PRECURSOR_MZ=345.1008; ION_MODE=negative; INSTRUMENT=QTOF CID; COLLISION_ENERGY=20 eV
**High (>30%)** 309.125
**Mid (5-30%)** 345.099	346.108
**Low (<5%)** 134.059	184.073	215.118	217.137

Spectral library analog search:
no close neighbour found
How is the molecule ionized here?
[M-H]-
Monoisotopic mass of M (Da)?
346.1084
What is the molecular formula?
C18H19ClN2O3
Assign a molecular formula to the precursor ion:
C18H18ClN2O3-
Neutral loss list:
ClH (hydrogen chloride) to 309.125
State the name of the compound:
N-[1-(5-chlorofuran-2-carbonyl)piperidin-4-yl]-2-methylbenzamide
Identify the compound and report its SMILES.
Cc1ccccc1C(=O)NC1CCN(C(=O)c2ccc(Cl)o2)CC1
